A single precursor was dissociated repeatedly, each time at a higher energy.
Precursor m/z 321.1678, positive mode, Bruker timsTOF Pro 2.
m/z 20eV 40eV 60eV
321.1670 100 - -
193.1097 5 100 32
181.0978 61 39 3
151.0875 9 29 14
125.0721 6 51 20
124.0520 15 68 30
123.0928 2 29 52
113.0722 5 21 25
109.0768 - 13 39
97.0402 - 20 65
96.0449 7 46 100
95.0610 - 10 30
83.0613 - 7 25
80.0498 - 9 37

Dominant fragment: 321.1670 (C14H21N6O3+) at low energy, 96.0449 (C5H6NO+) at high energy.
Fragmented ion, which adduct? [M+H]+
Q: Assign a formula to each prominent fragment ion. 193.1097 C9H13N4O+, 181.0978 C9H13N2O2+, 151.0875 C8H11N2O+, 125.0721 C6H9N2O+, 124.0520 C5H6N3O+, 123.0928 C7H11N2+, 113.0722 C5H9N2O+, 109.0768 C6H9N2+
Determine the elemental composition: C14H20N6O3
Write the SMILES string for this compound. CCn1cc(OC2COCC2NC(=O)c2nnn(C)c2C)cn1
